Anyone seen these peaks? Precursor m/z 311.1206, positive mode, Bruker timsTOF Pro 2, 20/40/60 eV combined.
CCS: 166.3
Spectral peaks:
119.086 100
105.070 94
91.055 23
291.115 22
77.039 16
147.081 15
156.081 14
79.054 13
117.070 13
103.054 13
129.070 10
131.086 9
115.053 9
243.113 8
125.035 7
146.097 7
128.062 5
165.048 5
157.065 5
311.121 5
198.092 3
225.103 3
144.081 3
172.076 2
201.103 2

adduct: [M+H]+
neutral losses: FH (hydrogen fluoride) to 291.115
formula: C15H16F2N2O3
groups: amide; benzene ring
smiles: c1cc(C)cc(CCC(=O)Nc2c(OC(F)F)noc2C)c1
